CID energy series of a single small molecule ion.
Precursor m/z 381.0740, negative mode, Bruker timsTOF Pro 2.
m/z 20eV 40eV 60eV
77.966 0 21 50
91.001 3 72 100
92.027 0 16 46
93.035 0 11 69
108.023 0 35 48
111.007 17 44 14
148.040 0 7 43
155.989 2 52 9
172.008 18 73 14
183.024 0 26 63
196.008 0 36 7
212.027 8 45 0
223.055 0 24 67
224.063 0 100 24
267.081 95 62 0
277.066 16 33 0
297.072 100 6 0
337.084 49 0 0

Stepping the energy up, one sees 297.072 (C13H14FN2O3S-) lose its lead to 91.001 (C3HF2O-).
Precursor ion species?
[M-H]-
Main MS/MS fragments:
337.084 C13H16F3N2O3S-, 297.072 C13H14FN2O3S-, 277.066 C13H13N2O3S-, 267.081 C12H15N2O3S-, 196.008 C8H6NO3S-, 183.024 C7H7N2O2S-, 172.008 C6H6NO3S-, 148.040 C8H6NO2-
Elemental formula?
C14H17F3N2O5S
Elucidated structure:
c1cc(N2CC(C(F)(F)F)OC(C)(C)C2)c(C(=O)O)cc1S(N)(=O)=O
